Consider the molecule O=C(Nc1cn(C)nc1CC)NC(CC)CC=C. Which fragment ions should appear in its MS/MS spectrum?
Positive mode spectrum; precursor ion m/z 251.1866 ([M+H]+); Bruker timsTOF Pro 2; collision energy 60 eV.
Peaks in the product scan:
#m/z (Th),int,Annotation
69.045,20,C3H5N2+
80.050,37,C5H6N+
81.045,51,C4H5N2+
82.053,33,C4H6N2+
82.066,20,C5H8N+
95.061,49,C5H7N2+
96.056,35,C4H6N3+
97.040,27,C4H5N2O+
107.025,11,C5H3N2O+
108.056,11,C5H6N3+
109.063,20,
109.077,39,C6H9N2+
110.072,14,C5H8N3+
111.055,11,C5H7N2O+
122.036,59,C5H4N3O+
123.043,14,C5H5N3O+
124.051,100,C5H6N3O+
136.052,60,C6H6N3O+
137.059,32,C6H7N3O+
152.083,37,C7H10N3O+
